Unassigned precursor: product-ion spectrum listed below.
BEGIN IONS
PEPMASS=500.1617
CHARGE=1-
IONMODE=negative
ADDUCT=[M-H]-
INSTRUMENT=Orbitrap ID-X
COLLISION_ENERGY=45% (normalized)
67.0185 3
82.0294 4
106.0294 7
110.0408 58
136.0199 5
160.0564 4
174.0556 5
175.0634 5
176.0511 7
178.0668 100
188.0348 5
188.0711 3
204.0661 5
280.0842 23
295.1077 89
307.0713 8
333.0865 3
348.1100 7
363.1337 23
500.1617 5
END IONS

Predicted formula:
C28H24FN3O5
Give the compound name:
Cabozantinib
Give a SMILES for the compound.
COc1cc2nccc(Oc3ccc(NC(=O)C4(C(=O)Nc5ccc(F)cc5)CC4)cc3)c2cc1OC
